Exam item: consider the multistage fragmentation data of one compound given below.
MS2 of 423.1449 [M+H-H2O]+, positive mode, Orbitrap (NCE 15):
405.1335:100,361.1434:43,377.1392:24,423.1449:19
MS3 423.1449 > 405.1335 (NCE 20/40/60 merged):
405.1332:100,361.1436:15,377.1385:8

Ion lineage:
C24H23O7+ -(H2O)-> C24H21O6+
1. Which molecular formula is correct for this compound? C24H24O8
2. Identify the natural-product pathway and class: Polyketides; Aromatic polyketides; Depsidones
3. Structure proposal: c12c(CO)c(O)cc(C(C)=CC(=O)O)c1C(=O)Oc1c(C)c(OC)cc(C(C)=CC)c1O2
4. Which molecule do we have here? Auranticin A
